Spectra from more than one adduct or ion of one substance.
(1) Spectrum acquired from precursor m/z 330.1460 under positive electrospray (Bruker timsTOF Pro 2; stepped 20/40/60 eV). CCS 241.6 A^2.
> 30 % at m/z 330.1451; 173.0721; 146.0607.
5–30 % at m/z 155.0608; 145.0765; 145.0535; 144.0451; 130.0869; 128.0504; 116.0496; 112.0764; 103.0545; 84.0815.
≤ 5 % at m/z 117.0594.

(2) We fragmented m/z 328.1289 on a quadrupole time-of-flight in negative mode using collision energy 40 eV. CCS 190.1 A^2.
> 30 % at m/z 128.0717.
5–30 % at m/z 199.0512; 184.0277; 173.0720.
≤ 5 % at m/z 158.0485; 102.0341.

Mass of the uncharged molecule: 329.1387 from 330.1460 as [M+H]+, 329.1362 from 328.1289 as [M-H]-.
formula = C17H19N3O4
fragments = from the [M+H]+ precursor, 173.0721 C10H9N2O+, 155.0608 C10H7N2+, 130.0869 C6H12NO2+, 112.0764 C6H10NO+, 84.0815 C5H10N+
smiles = Cn1nc(CC(=O)N2CCC(C)(C(=O)O)C2)c2ccccc2c1=O
name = 3-methyl-1-[2-(3-methyl-4-oxo-3,4-dihydrophthalazin-1-yl)acetyl]pyrrolidine-3-carboxylic acid
